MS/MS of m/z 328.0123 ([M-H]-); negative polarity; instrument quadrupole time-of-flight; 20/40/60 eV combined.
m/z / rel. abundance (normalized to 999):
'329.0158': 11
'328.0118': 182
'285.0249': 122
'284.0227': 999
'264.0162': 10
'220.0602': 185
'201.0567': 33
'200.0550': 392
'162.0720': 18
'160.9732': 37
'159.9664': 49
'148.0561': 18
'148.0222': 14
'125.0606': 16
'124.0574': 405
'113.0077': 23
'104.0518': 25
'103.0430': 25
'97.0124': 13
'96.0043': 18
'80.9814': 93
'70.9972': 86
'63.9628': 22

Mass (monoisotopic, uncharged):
329.0192
Deduce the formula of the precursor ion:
C13H11FNO4S2-
Exercise: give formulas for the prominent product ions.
284.0227 C12H11FNO2S2-; 160.9732 C5H5O2S2-; 124.0574 C7H7FN-
Looking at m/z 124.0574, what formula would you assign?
C7H7FN-
Neutral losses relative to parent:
CO2 (carbon dioxide) to 284.0227
Formula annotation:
C13H12FNO4S2
How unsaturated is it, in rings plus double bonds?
8
Detected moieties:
carboxylic acid, aniline nitrogen, sulfonamide, benzene ring, thiophene, aryl fluoride
Putative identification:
5-[(2-fluoro-4-methylphenyl)sulfamoyl]-3-methylthiophene-2-carboxylic acid
Which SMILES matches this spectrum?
Cc1ccc(NS(=O)(=O)c2cc(C)c(C(=O)O)s2)c(F)c1
